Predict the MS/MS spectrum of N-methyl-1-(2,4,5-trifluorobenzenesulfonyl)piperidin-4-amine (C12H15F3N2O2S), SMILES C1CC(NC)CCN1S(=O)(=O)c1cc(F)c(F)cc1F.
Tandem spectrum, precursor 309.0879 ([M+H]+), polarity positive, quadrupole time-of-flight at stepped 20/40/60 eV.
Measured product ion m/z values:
mz:309.089; h:1.00
mz:278.047; h:0.88
mz:194.972; h:0.52
mz:131.011; h:0.38
mz:147.005; h:0.31
mz:119.011; h:0.17
mz:223.999; h:0.16
mz:81.014; h:0.07
mz:159.017; h:0.07
mz:83.073; h:0.04
mz:82.066; h:0.03
Collision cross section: 161.1
